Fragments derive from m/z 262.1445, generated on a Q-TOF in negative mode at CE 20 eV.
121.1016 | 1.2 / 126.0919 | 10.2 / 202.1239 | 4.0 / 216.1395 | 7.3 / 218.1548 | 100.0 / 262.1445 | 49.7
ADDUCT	[M-H]-
CANDIDATE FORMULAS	C13H23F2NS (-0.6 ppm), C15H21NO3 (-1.4 ppm), C10H22ClN5O (+1.9 ppm), C8H21N7OS (-4.0 ppm), C11H17N7O (+8.8 ppm); 9 CHNOPSFCl formulas within 10 ppm
FORMULA	C15H21NO3
RDBE	6
GROUPS	carboxylic acid, amide, piperidine
SMILES	O=C(O)C1(C(=O)N2CCCC3(CC=CCC3)C2)CC1
